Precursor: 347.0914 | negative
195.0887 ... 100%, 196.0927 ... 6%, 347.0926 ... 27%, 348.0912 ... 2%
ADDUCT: [M-H]-
NEUTRAL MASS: 348.0989
FORMULA: C16H17ClN4O3
PRECURSOR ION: C16H16ClN4O3-
FRAGMENTS: 195.0887 C8H11N4O2-
SMILES: Nc1nnc(C23COCC2CN(C(=O)Cc2ccccc2Cl)C3)o1
INSTRUMENT: Bruker timsTOF Pro 2
COLLISION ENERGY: stepped 20/40/60 eV
CCS: 179.4
